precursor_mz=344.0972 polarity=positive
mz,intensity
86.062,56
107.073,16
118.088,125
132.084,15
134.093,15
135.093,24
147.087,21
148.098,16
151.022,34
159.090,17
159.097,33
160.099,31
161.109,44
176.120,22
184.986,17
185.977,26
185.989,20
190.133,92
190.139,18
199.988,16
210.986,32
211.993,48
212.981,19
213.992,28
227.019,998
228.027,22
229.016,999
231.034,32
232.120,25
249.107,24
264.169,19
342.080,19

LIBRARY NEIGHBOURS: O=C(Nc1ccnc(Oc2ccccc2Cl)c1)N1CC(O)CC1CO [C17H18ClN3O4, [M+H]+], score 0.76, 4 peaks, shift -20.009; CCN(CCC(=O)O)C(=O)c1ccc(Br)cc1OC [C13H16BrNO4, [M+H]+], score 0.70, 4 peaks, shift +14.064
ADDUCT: [M+H]+
FORMULA: C14H22BrN3O2
PRECURSOR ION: C14H23BrN3O2+
FRAGMENTS: 227.019 C9H12BrN2+, 211.993 C8H9BrN2+, 210.986 C8H8BrN2+, 190.133 C11H16N3+, 118.088 C5H12NO2+
GROUPS: alcohol; methoxy; tertiary amine; pyridine; aryl bromide
SMILES: COCC(O)CN1CCc2c(Br)cnc(N(C)C)c2C1
NAME: (2R)-1-[5-bromo-8-(dimethylamino)-1,2,3,4-tetrahydro-2,7-naphthyridin-2-yl]-3-methoxypropan-2-ol
INSTRUMENT: Bruker timsTOF Pro 2
COLLISION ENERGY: 40 eV
CCS: 170.3
